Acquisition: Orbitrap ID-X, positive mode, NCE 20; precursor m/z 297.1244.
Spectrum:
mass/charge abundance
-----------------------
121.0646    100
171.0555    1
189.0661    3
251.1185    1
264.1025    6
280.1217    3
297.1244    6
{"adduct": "[M+H]+", "neutral_mass": "296.1161", "precursor_ion": "C17H17N2O3+", "fragments": "264.1025 C17H14NO2+; 121.0646 C8H9O+", "diagnostic_ions": "121.0646 = methoxybenzyl", "formula": "C17H16N2O3", "rdbe": "11", "class": "Organoheterocyclic compounds > Indoles and derivatives > Indolecarboxylic acids and derivatives", "groups": "amide, methoxy, benzene ring, indole", "smiles": "O(C)c1ccc(Cn2ccc3ccc(C(=O)NO)cc32)cc1"}
